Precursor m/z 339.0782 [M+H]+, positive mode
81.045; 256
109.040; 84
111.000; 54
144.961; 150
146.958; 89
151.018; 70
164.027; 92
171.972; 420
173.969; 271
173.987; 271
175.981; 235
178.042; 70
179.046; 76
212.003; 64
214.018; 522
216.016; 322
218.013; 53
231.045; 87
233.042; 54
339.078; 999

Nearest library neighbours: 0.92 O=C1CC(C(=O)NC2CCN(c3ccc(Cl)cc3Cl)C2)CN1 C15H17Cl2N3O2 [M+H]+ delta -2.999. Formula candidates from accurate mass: C8H15ClF4N6S (+1.7 ppm), C15H16Cl2N4O (+2.4 ppm), C16H16F2N2S2 (-4.1 ppm), C7H20Cl2N6O3S (+4.3 ppm), C13H11F5N2O3 (+5.7 ppm); 111 CHNOPSFCl formulas within 10 ppm. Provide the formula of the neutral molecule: C15H16Cl2N4O. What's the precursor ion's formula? C15H17Cl2N4O+. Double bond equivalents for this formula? 9. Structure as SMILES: O=C(Cn1cccn1)NC1CCN(c2ccc(Cl)cc2Cl)C1. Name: N-[1-(2,4-dichlorophenyl)pyrrolidin-3-yl]-2-(1H-pyrazol-1-yl)acetamide. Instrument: Bruker timsTOF Pro 2. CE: 20/40/60 eV combined. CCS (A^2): 176.3.
